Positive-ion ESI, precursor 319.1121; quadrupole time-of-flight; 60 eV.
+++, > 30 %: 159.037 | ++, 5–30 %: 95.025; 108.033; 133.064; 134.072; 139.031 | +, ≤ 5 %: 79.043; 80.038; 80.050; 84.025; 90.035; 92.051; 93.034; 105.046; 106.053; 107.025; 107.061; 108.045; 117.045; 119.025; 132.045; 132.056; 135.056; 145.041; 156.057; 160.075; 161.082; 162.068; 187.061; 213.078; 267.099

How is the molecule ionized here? [M+H]+. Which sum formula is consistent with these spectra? C14H12F2N6O. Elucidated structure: O=C(Nc1ccc(-n2cncn2)cc1)c1cnn(CC(F)F)c1.
